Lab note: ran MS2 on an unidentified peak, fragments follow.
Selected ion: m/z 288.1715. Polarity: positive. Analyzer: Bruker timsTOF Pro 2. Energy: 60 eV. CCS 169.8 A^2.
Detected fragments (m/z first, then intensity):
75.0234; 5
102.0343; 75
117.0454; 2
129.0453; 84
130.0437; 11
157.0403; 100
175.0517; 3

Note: [M+H]+ assumed; M = 288.1715 - 1.0073 = 287.1642 Da.
Formula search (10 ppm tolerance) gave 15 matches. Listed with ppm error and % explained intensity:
C8H23ClFN7O +1.9 ppm, 37%
C7H23FN7O2P +2.6 ppm, 39%
C16H21N3O2 +2.9 ppm, 95%
Scoring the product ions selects C16H21N3O2 (mass error +2.9 ppm, RDBE 8).
Which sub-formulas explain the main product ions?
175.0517 C9H7N2O2+, loss of C7H15N
157.0403 C9H5N2O+, loss of C7H17NO
129.0453 C8H5N2+, loss of C8H17NO2
102.0343 C7H4N+, loss of C9H18N2O2
These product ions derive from c12nc(CO)[nH]c1cccc2C(=O)N1CCCC(C)CC1, molecular formula C16H21N3O2.
